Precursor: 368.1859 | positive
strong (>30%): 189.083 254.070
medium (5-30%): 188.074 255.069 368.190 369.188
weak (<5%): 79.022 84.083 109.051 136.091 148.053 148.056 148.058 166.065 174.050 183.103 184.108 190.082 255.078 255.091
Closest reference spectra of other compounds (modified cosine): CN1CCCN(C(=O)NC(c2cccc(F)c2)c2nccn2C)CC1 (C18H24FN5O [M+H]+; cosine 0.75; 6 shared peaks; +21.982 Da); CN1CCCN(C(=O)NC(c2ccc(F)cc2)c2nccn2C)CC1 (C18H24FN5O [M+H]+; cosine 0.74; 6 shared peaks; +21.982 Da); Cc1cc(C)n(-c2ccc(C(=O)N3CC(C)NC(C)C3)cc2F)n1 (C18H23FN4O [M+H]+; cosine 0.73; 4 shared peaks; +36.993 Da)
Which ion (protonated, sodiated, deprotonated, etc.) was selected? [M+Na]+
Monoisotopic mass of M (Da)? 345.1965
Which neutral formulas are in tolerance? C18H24FN5O (+0.6 ppm), C14H29F2NO6 (+1.1 ppm), C10H28FN7O3S (+2.4 ppm), C13H24F5N5 (+4.3 ppm); 26 CHNOPSFCl formulas within 10 ppm
Which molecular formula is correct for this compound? C18H24FN5O
Suggested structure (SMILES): CN1CCCN(C(=O)NC(c2ccccc2F)c2nccn2C)CC1
MS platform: Bruker timsTOF Pro 2
Which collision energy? 20/40/60 eV combined
Collision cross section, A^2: 183.0
